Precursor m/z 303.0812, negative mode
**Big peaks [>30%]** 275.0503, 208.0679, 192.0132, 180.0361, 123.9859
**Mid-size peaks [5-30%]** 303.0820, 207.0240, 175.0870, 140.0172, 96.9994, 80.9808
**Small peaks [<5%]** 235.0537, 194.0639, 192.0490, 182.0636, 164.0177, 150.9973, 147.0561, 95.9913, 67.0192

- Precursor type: [M-H]-
- Possible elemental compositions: C15H16N2O3S (+1.0 ppm), C14H18ClFO4 (+2.3 ppm), C7H15ClF2N6O3 (+7.4 ppm); 60 CHNOPSFCl formulas within 10 ppm
- Elemental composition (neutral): C15H16N2O3S
- Fragment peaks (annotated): 275.0503 C13H11N2O3S-; 208.0679 C10H12N2OS-; 192.0132 C9H6NO2S-; 180.0361 C8H8N2OS-; 123.9859 C5H2NOS-
- In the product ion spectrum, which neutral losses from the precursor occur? C2H4 (ethylene) to 275.0503
- Structure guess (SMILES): O=C(Nc1ccc(C(=O)NCC2CCC2)s1)c1ccco1
- Instrument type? Bruker timsTOF Pro 2
- Energy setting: 40 eV
- CCS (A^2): 179.2
